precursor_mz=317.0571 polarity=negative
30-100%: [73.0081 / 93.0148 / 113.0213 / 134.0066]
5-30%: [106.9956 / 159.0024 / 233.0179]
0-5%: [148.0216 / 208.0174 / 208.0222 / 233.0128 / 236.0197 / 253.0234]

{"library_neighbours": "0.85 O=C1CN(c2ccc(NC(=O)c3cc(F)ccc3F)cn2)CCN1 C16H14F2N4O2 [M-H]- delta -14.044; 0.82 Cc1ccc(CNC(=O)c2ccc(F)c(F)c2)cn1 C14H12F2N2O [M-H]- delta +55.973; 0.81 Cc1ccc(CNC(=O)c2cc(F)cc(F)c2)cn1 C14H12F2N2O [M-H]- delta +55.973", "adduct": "[M-H]-", "neutral_mass": "318.0638", "candidate_formulas": "C16H12F2N2OS (+1.7 ppm), C19H6N6 (-3.2 ppm), C18H13ClF2O (+6.5 ppm); 81 CHNOPSFCl formulas within 10 ppm", "formula": "C16H12F2N2OS", "rdbe": "11", "smiles": "CC(NC(=O)c1ccc2ncsc2c1)c1cccc(F)c1F", "instrument": "Bruker timsTOF Pro 2", "collision_energy": "60 eV", "ccs": "173.3"}
